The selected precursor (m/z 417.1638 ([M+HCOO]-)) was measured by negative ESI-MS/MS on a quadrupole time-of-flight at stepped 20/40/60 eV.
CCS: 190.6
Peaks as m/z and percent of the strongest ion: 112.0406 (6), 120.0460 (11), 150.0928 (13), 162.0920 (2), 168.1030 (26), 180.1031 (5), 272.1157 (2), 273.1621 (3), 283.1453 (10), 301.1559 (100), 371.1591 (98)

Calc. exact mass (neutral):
372.1661
Which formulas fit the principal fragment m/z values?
371.1591 C18H22F3N2O3-, 301.1559 C17H21N2O3-, 168.1030 C9H14NO2-
Assign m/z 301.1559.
C17H21N2O3-
Which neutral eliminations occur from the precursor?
CH2O2 (formic acid from the adduct) to 371.1591
What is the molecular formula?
C18H23F3N2O3
Which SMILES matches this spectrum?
c1ccccc1C(=O)N1CCCC(C(=O)NC(CC)C(O)C(F)(F)F)C1
